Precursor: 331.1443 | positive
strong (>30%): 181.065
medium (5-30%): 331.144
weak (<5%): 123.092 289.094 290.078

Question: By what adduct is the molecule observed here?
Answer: [M+H-H2O]+
Question: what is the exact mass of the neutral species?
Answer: 348.1474
Question: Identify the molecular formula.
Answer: C21H20N2O3
Question: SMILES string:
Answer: Cn1cccc1C(O)CNC(=O)C1c2ccccc2Oc2ccccc21
Question: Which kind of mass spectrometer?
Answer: Orbitrap ID-X
Question: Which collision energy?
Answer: merged NCE 20/30/60
